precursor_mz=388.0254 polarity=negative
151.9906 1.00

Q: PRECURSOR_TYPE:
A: [M-H]-
Q: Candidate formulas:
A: C18H13Cl2N3O3 (-1.9 ppm), C10H10ClFN9O3P (+2.6 ppm), C9H17ClF4N3O3PS (-6.7 ppm); 193 CHNOPSFCl formulas within 10 ppm
Q: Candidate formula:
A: C18H13Cl2N3O3
Q: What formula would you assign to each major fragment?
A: 151.9906 C7H3ClNO-
Q: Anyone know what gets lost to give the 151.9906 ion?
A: C11H9ClN2O2
Q: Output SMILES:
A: n1oc(C(=O)Nc2cc(C(=O)NC)ccc2Cl)cc1-c1cccc(Cl)c1
Q: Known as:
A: N-[2-chloro-5-(methylcarbamoyl)phenyl]-3-(3-chlorophenyl)-1,2-oxazole-5-carboxamide
Q: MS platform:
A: Bruker timsTOF Pro 2
Q: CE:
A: 60 eV
Q: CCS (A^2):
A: 197.3
